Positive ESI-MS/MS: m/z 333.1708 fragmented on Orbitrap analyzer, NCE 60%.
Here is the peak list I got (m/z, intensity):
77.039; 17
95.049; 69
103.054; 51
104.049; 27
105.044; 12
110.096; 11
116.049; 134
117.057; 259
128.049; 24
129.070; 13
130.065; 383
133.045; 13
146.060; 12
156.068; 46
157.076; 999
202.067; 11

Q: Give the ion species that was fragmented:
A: [M+H]+
Q: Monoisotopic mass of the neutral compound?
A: 332.1637
Q: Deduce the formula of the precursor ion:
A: C20H21N4O+
Q: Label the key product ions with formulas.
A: 157.076 C10H9N2+; 130.065 C9H8N+; 117.057 C8H7N+; 116.049 C8H6N+; 103.054 C8H7+
Q: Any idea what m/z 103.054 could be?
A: C8H7+
Q: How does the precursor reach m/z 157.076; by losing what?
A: C10H12N2O
Q: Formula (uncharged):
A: C20H20N4O
Q: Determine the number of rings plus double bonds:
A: 13
Q: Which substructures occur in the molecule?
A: lactam, aniline nitrogen, benzene ring, pyrazole
Q: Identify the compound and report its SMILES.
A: O=C1CCCc2cc(NCc3ccn(-c4ccccc4)n3)ccc2N1
